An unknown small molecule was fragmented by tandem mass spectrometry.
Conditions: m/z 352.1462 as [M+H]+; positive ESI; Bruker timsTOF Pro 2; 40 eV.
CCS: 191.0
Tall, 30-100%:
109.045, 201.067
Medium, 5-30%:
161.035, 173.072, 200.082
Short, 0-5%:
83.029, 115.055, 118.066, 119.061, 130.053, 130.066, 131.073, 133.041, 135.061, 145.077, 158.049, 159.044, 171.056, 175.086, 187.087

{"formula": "C20H18FN3O2", "smiles": "C1C(c2ccc(F)cc2)CN1C(=O)c1ccc2c(c1)[nH]c(=O)n2C1CC1", "name": "1-cyclopropyl-5-[3-(4-fluorophenyl)azetidine-1-carbonyl]-2,3-dihydro-1H-1,3-benzodiazol-2-one"}
